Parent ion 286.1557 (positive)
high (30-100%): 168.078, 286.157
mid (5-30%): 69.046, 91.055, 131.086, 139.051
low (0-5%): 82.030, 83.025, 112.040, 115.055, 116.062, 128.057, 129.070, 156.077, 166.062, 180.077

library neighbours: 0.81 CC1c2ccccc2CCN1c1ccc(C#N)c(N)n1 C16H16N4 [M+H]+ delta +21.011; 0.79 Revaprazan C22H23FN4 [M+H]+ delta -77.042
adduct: [M+H]+
neutral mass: 285.1477
formula: C16H19N3O2
smiles: COc1cc(OC)nc(N2CCC(c3ccccc3)C2)n1
instrument: Bruker timsTOF Pro 2
collision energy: 20/40/60 eV combined
ccs: 169.2
